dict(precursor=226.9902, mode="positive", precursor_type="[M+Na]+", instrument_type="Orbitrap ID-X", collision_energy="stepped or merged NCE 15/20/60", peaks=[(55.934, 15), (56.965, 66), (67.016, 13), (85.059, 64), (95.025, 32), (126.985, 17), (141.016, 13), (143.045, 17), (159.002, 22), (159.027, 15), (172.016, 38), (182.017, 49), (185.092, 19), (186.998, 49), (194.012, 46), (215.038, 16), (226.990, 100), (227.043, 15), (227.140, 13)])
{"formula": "C7H9O3PS", "smiles": "CP(C)(=O)c1ccc(C(=O)O)s1"}
